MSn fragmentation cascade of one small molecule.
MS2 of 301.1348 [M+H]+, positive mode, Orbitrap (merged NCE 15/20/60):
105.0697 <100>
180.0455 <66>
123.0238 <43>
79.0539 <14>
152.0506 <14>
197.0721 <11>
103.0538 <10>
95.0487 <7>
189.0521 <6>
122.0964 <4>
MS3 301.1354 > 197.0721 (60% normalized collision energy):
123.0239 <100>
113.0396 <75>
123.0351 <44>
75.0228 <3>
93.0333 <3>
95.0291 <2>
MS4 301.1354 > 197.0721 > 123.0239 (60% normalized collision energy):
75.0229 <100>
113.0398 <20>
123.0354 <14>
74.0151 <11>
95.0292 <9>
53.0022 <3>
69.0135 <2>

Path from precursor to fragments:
C17H18FN2O2+ -(C8H8)-> C9H10FN2O2+ -(C2H6N2O)-> C7H4FO+
- Empirical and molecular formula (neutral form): C17H17FN2O2
- Which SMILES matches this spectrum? c1(C(C)NC(=O)CNC(=O)c2cccc(F)c2)ccccc1
